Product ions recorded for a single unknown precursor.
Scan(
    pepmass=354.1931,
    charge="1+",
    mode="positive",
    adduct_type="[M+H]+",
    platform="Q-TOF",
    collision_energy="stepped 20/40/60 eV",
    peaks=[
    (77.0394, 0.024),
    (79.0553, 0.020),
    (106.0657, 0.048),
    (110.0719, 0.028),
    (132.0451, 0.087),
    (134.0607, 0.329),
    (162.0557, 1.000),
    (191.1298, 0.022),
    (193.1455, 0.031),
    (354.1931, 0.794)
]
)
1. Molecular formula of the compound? C19H23N5O2
2. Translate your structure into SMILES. O=C1COc2ccc(CN3CCC(c4nnc5n4CCC5)CC3)cc2N1
